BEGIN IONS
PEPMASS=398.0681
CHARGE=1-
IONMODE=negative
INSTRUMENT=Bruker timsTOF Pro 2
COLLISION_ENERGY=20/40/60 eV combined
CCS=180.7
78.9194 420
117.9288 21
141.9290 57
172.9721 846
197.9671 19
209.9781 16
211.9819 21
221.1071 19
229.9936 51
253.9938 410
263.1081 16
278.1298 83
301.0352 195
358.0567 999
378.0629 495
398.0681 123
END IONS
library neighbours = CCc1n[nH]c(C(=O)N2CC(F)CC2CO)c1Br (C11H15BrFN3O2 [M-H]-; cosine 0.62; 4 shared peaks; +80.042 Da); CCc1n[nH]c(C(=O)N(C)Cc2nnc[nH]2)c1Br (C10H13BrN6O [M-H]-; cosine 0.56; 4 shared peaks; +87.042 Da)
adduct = [M-H]-
neutral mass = 399.0758
formula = C17H20BrF2N3O
neutral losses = FH (hydrogen fluoride) to 378.0629
smiles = CCc1n[nH]c(C(=O)N(C)C(CCc2ccccc2)C(F)F)c1Br
name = 4-bromo-N-(1,1-difluoro-4-phenylbutan-2-yl)-3-ethyl-N-methyl-1H-pyrazole-5-carboxamide
